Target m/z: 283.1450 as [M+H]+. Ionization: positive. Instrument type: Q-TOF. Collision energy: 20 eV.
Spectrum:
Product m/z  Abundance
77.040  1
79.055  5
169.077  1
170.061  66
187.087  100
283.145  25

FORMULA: C17H18N2O2
SMILES: Cc1ccc2cccc(C(=O)NC3C=CC(CO)C3)c2n1
